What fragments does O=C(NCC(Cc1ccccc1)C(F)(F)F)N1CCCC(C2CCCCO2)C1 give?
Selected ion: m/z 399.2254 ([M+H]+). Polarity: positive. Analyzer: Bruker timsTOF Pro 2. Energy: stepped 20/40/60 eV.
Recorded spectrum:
399.2258 100% (C21H30F3N2O2+),
196.1334 98% (C11H18NO2+),
170.1544 37% (C10H20NO+),
151.1124 20%,
168.1387 14% (C10H18NO+),
152.1438 10% (C10H18N+),
178.1230 10% (C11H16NO+),
110.0970 7% (C7H12N+),
93.0704 6% (C7H9+),
166.1230 6% (C10H16NO+),
84.0813 5% (C5H10N+),
81.0704 5% (C6H9+),
91.0549 4%,
79.0548 4% (C6H7+),
96.0816 4% (C6H10N+),
135.1174 4% (C10H15+),
71.0497 4% (C4H7O+),
70.0657 4% (C4H8N+),
107.0861 4%,
126.0920 4% (C7H12NO+)
Ion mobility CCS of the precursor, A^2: 186.9
